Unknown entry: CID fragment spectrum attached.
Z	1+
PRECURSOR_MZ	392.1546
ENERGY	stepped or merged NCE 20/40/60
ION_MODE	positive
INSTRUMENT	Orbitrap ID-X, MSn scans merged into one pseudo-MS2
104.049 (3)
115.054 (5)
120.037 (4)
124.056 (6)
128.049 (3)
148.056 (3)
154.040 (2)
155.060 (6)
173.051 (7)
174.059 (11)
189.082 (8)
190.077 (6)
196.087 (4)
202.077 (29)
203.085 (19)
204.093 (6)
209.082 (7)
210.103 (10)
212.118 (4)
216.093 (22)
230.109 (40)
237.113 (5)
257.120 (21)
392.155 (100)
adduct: [M+H]+
formula: C18H22FN5O2S
smiles: O=S(=O)(N1CCCC1)N1CCN(c2ncnc(-c3ccccc3)c2F)CC1
